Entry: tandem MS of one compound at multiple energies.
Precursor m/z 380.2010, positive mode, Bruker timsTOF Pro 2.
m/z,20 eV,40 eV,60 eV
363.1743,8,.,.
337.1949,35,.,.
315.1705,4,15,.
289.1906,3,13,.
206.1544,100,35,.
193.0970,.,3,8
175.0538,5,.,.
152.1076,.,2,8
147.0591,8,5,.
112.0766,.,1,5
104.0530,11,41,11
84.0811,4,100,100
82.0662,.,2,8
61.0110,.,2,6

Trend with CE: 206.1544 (C13H20NO+) dominant early, 84.0811 (C5H10N+) dominant late.
adduct	[M+H]+
fragments	337.1949 C18H29N2O2S+; 315.1705 C18H23N2O3+; 289.1906 C17H25N2O2+; 206.1544 C13H20NO+; 104.0530 C4H10NS+; 84.0811 C5H10N+
formula	C19H29N3O3S
smiles	CSCCC(NC(N)=O)C(=O)N1CCC(Oc2cc(C)ccc2C)CC1
